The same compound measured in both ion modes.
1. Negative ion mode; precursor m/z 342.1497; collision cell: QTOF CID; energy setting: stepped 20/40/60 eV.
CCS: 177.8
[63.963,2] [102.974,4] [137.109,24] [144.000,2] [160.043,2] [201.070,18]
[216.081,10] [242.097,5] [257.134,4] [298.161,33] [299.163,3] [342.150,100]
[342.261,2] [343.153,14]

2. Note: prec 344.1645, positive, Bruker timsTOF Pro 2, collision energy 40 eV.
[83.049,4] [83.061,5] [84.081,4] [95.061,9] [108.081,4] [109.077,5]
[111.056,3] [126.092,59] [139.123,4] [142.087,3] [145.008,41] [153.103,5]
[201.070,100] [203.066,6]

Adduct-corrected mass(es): 343.1570 from 342.1497 as [M-H]-, 343.1572 from 344.1645 as [M+H]+.
Give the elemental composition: C15H25N3O4S
Top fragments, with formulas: from the [M-H]- precursor, 298.161 C14H24N3O2S-; 242.097 C10H16N3O2S-; 216.081 C8H14N3O2S-; 201.070 C8H13N2O2S-; 137.109 C8H13N2-
Canonical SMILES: CCCCn1cc(S(=O)(=O)N2CCCC(CC(=O)O)C2)c(C)n1
